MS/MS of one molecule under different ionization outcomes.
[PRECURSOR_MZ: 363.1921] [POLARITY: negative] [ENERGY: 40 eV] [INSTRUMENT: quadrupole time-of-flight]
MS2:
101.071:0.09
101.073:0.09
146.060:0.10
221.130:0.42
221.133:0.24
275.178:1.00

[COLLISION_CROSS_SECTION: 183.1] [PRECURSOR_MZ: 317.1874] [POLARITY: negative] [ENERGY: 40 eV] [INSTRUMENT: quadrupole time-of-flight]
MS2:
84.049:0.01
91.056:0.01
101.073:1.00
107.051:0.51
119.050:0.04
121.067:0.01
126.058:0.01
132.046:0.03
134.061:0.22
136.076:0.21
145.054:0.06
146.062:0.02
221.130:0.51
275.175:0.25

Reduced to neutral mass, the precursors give 318.1939 from 363.1921 as [M+HCOO]-; 318.1947 from 317.1874 as [M-H]-.
Question: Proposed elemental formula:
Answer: C18H26N2O3
Question: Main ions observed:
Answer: from the [M-H]- precursor, 275.175 C16H23N2O2-; 221.130 C12H17N2O2-; 134.061 C8H8NO-; 107.051 C7H7O-; 101.073 C4H9N2O-
Question: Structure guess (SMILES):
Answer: CC(=O)NC(C)(C)C(=O)NCc1ccc(C)cc1OCC1CC1
